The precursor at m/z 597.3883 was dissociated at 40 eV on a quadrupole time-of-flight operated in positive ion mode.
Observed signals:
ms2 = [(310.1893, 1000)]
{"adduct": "[2M+Na]+", "neutral_mass": "287.1998", "formula": "C17H25N3O", "fragments": "310.1893 C17H25N3NaO+"}
